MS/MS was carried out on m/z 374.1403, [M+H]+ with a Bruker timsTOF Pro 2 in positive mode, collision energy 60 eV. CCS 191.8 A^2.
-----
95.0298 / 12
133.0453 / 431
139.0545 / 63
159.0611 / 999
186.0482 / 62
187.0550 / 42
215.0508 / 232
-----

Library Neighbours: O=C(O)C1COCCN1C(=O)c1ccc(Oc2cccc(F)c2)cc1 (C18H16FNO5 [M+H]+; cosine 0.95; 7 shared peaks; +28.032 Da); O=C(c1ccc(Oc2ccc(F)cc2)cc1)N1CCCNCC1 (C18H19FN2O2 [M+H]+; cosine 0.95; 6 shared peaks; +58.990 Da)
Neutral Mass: 373.1326
Formula: C20H20FNO5
Precursor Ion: C20H21FNO5+
Smiles: O=C(O)CN(C(=O)c1ccc(Oc2cccc(F)c2)cc1)C1CCOCC1
Name: 2-{1-[4-(3-fluorophenoxy)phenyl]-N-(oxan-4-yl)formamido}acetic acid
